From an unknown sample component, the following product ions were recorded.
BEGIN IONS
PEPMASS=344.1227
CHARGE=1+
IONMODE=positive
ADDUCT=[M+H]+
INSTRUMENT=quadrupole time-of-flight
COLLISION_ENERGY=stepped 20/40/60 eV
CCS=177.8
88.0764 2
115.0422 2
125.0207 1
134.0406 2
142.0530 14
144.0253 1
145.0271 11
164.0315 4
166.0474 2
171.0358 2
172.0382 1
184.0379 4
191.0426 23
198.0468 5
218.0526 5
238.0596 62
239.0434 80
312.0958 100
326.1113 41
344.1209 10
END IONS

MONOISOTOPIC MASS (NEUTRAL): 343.1144. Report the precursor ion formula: C15H17F3N3O3+. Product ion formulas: 326.1113 C15H15F3N3O2+; 312.0958 C14H13F3N3O2+; 239.0434 C11H6F3N2O+; 238.0596 C11H7F3N3+; 142.0530 C9H6N2+. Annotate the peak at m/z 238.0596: C11H7F3N3+. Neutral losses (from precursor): H2O (water) to 326.1113, CH4O (methanol) to 312.0958. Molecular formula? C15H16F3N3O3. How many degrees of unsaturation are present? 8. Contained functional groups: amide; alcohol; methoxy; benzene ring; pyrazole; trifluoromethyl. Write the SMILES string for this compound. COCC(CO)NC(=O)c1ccn(-c2cccc(C(F)(F)F)c2)n1. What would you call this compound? N-(1-hydroxy-3-methoxypropan-2-yl)-1-[3-(trifluoromethyl)phenyl]-1H-pyrazole-3-carboxamide.
